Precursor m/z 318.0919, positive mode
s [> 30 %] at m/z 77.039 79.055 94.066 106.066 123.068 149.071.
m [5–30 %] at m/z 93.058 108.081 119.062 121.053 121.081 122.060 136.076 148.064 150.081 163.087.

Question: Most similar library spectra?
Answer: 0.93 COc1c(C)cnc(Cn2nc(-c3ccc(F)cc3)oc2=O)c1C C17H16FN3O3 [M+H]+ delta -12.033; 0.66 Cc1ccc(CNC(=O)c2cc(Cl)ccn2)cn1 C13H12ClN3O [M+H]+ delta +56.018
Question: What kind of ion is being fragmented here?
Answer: [M+H]+
Question: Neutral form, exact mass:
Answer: 317.0834
Question: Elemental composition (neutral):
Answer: C15H15N3O3S
Question: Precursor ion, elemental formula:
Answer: C15H16N3O3S+
Question: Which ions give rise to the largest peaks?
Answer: 136.076 C8H10NO+; 123.068 C7H9NO+; 106.066 C7H8N+; 94.066 C6H8N+; 93.058 C6H7N+
Question: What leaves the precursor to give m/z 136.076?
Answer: C7H6N2O2S
Question: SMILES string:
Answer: COc1c(C)cnc(Cn2nc(-c3cccs3)oc2=O)c1C
Question: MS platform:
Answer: Bruker timsTOF Pro 2
Question: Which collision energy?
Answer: 60 eV
Question: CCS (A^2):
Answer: 174.8
